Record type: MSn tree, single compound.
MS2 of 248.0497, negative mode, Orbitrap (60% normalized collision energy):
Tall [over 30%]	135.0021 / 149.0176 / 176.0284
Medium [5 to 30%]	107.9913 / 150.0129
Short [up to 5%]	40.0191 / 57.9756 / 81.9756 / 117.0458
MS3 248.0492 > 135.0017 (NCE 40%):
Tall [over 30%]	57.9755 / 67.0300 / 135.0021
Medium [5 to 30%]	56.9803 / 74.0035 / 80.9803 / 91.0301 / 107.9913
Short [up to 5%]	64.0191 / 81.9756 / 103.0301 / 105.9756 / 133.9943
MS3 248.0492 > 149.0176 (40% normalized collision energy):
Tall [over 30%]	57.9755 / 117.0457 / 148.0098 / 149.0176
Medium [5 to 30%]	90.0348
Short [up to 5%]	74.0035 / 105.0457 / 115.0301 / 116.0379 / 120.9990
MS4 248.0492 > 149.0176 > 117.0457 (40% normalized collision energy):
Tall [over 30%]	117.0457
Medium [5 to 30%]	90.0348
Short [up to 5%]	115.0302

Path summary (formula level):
C11H10N3O2S- -(C5H7NO2)-> C6H3N2S-
C11H10N3O2S- -(C4H5NO2)-> C7H5N2S- -(S)-> C7H5N2-
adduct	[M-H]-
formula	C11H11N3O2S
smiles	O=C(O)C1CCCN1c1ncnc2sccc12
